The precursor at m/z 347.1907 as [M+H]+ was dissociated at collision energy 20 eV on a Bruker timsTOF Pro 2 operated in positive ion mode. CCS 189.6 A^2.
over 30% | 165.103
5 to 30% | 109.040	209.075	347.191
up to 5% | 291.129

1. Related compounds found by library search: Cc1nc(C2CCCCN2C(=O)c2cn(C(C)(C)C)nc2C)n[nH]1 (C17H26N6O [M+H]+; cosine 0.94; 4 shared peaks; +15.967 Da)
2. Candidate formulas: C18H26N4OS (+2.0 ppm), C15H24F2N4O3 (+5.1 ppm), C14H26N4O6 (-5.2 ppm); 39 CHNOPSFCl formulas within 10 ppm
3. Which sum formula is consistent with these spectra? C18H26N4OS
4. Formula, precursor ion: C18H27N4OS+
5. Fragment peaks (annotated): 209.075 C10H13N2OS+; 165.103 C9H13N2O+; 109.040 C5H5N2O+
6. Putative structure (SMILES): C1(c2ncc(C)s2)CCN(C(=O)c2cn(C(C)(C)C)nc2C)CC1
